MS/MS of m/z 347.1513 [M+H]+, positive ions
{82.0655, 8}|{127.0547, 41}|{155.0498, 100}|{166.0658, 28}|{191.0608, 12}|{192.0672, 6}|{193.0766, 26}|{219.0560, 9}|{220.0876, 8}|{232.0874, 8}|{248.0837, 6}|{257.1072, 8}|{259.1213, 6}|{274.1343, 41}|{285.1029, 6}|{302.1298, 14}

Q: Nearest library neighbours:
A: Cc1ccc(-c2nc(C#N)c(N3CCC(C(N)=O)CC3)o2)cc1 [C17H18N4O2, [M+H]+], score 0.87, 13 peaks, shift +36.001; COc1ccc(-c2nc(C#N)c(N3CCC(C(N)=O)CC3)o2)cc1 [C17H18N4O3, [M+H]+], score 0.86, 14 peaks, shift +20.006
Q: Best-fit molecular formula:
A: C20H18N4O2
Q: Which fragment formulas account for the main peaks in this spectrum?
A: 302.1298 C19H16N3O+; 274.1343 C18H16N3+; 193.0766 C13H9N2+; 166.0658 C12H8N+; 127.0547 C10H7+
Q: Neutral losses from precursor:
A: CH3NO (formamide (or NH3 + CO)) to 302.1298
Q: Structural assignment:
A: N#Cc1nc(-c2cccc3ccccc23)oc1N1CCC(C(N)=O)CC1
Q: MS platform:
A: Bruker timsTOF Pro 2
Q: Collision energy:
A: 40 eV
Q: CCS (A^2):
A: 186.2
